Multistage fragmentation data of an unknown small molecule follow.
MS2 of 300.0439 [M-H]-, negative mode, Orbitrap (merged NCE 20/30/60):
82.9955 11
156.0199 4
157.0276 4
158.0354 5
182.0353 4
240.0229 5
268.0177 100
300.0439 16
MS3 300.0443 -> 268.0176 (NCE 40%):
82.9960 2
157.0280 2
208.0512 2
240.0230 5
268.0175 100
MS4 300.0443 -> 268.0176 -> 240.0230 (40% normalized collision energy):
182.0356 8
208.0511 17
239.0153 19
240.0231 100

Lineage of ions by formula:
C14H10N3O3S- -(CH4O)-> C13H6N3O2S- -(CO)-> C12H6N3OS-
{"formula": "C14H11N3O3S", "class": "Organoheterocyclic compounds > Benzimidazoles", "name": "nocodazole", "smiles": "COC(=O)Nc1nc2ccc(C(=O)c3cccs3)cc2[nH]1"}
